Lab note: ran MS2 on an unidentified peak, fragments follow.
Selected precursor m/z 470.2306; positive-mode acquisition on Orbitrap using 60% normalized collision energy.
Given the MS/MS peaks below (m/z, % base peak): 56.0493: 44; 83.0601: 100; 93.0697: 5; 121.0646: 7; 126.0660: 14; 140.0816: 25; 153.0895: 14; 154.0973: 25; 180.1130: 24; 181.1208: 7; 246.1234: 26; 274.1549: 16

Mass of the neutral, [M+H]+ basis: 470.2306 - 1.0073 = 469.2233 Da
Mass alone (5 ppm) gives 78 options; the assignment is C25H32ClN5O2, error -2.4 ppm, RDBE 12.
Working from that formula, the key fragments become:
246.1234 C13H16N3O2+, loss of C12H17ClN2
154.0973 C7H12N3O+, loss of C18H21ClN2O
140.0816 C6H10N3O+, loss of C19H23ClN2O
83.0601 C4H7N2+, loss of C21H26ClN3O2
56.0493 C3H6N+, loss of C22H27ClN4O2
Fragment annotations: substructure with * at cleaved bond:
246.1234 *Cn1nc(CC)n(CCOc2ccccc2)c1=O
83.0601 *N1CCN(*)CC1
Class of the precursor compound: Piperazines
Compound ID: nefazodone; molecular formula C25H32ClN5O2; SMILES c1ccccc1OCCn1c(CC)nn(CCCN2CCN(c3cccc(Cl)c3)CC2)c1=O
